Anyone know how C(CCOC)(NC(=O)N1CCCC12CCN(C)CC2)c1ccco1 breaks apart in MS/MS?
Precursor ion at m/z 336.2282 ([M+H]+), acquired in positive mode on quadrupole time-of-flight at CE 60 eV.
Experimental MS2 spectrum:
strong (>30%): 81.0343 [C5H5O+] 95.0860 [C7H11+] 96.0811 [C6H10N+] 112.1126 [C7H14N+] 138.1282 [C9H16N+] | medium (5-30%): 77.0395 [C6H5+] 79.0551 [C6H7+] 155.1550 [C9H19N2+]
